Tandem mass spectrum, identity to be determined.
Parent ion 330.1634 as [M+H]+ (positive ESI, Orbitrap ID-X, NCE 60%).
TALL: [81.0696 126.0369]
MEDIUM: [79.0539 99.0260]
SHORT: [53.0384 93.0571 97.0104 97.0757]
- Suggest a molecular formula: C18H23N3OS
- Compute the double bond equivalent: 9
- Moieties: amide; thiophene; pyrazole
- Which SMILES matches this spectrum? Cc1cc(C)n(C(CNC(=O)C2CC=CCC2)c2cccs2)n1
